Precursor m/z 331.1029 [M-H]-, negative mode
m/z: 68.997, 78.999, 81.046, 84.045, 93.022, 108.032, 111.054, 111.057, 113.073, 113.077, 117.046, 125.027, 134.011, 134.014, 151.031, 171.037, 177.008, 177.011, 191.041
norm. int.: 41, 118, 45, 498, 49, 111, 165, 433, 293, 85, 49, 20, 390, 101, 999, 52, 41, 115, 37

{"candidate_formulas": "C15H19ClF2N2O2 (-0.4 ppm), C13H15F3N4O3 (+1.7 ppm), C9H22Cl2N6O3 (-8.6 ppm); 73 CHNOPSFCl formulas within 10 ppm", "formula": "C13H15F3N4O3", "name": "2-methyl-3-oxo-N-[2-(2,2,2-trifluoroethoxy)pyridin-4-yl]piperazine-1-carboxamide", "smiles": "C(F)(F)(F)COc1cc(NC(=O)N2CCNC(=O)C2C)ccn1", "instrument": "Bruker timsTOF Pro 2", "collision_energy": "60 eV", "ccs": "177.1"}
